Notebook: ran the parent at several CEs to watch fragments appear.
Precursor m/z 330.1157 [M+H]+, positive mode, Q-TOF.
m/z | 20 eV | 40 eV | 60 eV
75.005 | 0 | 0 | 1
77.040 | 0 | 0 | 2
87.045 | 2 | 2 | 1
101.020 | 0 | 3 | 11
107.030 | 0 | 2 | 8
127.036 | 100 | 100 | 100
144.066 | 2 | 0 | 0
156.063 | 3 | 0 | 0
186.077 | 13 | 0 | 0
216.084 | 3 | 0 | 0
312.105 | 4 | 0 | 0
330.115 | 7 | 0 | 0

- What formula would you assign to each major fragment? 127.036 C7H5F2+
- Anyone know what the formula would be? C15H17F2NO5
- What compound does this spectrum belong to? 3-{N-[(3,4-difluorophenyl)methyl]-1-(1,4-dioxan-2-yl)formamido}propanoic acid
- Report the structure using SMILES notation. O=C(O)CCN(Cc1ccc(F)c(F)c1)C(=O)C1COCCO1
